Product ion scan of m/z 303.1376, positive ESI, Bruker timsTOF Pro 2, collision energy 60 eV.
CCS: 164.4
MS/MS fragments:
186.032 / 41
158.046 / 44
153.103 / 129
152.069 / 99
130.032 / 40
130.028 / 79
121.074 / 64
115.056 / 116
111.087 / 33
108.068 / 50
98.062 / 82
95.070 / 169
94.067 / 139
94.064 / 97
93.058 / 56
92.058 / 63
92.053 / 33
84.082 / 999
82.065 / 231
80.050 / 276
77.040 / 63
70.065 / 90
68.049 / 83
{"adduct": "[M+H-H2O]+", "precursor_ion": "C13H23N2O4S+", "formula": "C13H24N2O5S", "smiles": "C(C)CCS(=O)(=O)N1CCC(C(=O)NCCC(=O)O)CC1"}
